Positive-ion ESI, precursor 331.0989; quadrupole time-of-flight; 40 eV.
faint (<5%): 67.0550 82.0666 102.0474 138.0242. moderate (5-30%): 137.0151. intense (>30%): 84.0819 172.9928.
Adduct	[M+H]+
Formula	C15H20Cl2N2O2
Groups	amide; secondary amine; benzene ring; piperidine; aryl chloride
Smiles	C(C)(NC(=O)COC1CCNCC1)c1ccc(Cl)cc1Cl
